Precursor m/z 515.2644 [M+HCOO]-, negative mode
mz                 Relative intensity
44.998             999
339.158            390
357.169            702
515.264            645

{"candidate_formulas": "C23H45Cl2FN2S (-0.5 ppm), C28H38O6 (-1.4 ppm), C24H34F4N4O (-1.4 ppm), C29H42OS2 (-3.2 ppm), C32H38OS (+4.0 ppm); 61 CHNOPSFCl formulas within 5 ppm", "formula": "C28H38O6", "class": "Hydroxysteroids", "smiles": "OCC(=O)C12OC(C3CCCCC3)OC1CC1C3CCC4=CC(=O)C=CC4(C)C3C(O)CC12C", "name": "Desisobutyrylciclesonide", "instrument": "Orbitrap ID-X", "collision_energy": "stepped or merged NCE 15/20/30/60"}
